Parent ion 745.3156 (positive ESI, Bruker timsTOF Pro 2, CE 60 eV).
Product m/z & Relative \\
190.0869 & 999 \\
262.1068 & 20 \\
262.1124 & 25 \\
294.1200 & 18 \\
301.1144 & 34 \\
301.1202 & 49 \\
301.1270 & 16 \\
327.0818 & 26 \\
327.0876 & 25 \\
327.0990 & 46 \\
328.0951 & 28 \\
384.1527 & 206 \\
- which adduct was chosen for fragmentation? [2M+Na]+
- Formula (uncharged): C18H23N3O5
- What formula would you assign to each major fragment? 384.1527 C18H23N3NaO5+; 190.0869 C11H12NO2+
- Connectivity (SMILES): CC(OC(=O)c1ccc(N2CCOCC2)cc1)C(=O)NC(=O)NC1CC1
